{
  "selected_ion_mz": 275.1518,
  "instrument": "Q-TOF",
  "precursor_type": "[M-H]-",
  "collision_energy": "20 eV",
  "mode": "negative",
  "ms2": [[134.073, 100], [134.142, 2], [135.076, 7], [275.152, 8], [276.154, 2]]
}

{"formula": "C14H20N4O2", "fragments": "134.073 C7H8N3-", "smiles": "COC1(CNC(=O)Nc2cnc(C3CC3)nc2)CCC1", "name": "1-(2-cyclopropylpyrimidin-5-yl)-3-[(1-methoxycyclobutyl)methyl]urea"}
